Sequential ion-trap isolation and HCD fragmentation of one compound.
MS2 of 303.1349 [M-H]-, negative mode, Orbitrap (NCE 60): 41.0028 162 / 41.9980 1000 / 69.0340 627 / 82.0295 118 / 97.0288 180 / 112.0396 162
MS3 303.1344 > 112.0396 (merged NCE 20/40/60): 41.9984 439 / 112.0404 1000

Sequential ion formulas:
C16H19N2O4- -(C11H13NO2)-> C5H6NO2-
Formula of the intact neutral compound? C16H20N2O4. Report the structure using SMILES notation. c12occc1C(O)(CNC(=O)Cc1c(C)noc1C)CCC2.
